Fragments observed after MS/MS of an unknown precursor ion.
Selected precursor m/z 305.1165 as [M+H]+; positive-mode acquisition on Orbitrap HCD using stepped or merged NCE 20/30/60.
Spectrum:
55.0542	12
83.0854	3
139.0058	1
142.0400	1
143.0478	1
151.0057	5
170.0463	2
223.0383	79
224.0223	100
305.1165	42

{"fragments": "223.0383 C9H8ClN4O+, 83.0854 C6H11+, 55.0542 C4H7+", "formula": "C15H17ClN4O", "groups": "amide; benzene ring; aryl chloride", "smiles": "O=C(NC1CCCCC1)c1ncn(-c2ccc(Cl)cc2)n1"}
